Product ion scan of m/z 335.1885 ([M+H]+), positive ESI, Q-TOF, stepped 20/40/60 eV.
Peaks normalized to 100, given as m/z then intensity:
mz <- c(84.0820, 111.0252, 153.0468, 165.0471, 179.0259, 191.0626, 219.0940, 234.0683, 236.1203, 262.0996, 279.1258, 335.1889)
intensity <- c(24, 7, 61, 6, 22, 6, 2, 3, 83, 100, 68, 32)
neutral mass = 334.1805
fragments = 279.1258 C13H16FN4O2+, 262.0996 C13H13FN3O2+, 236.1203 C12H15FN3O+, 153.0468 C7H6FN2O+, 84.0820 C5H10N+
diagnostic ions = 84.0820 = tetrahydropyridinium (piperidine type)
formula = C17H23FN4O2
rdbe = 8
smiles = CC(C)(C)NC(=O)N1CCC(Nc2nc3cc(F)ccc3o2)CC1
name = N-tert-butyl-4-[(5-fluoro-1,3-benzoxazol-2-yl)amino]piperidine-1-carboxamide
